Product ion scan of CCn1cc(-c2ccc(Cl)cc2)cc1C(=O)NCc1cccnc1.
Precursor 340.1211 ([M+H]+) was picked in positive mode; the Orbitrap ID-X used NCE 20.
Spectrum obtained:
strong (above 30% of base peak) | 340.1205 [C19H19ClN3O+]
medium (5-30%) | 206.0730 [C12H13ClN+]
weak (below 5%) | 135.0551 [C7H7N2O+] / 232.0524 [C13H11ClNO+]
